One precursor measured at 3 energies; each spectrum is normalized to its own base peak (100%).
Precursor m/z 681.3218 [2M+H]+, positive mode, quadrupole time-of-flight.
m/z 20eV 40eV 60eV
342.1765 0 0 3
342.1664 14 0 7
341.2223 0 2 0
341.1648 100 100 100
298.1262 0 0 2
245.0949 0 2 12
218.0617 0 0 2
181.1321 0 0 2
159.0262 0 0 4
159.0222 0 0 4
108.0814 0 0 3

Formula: C15H24N4O3S
Smiles: Cc1nn(C)cc1S(=O)(=O)N1CC2(CCNCC2)C2COCC21
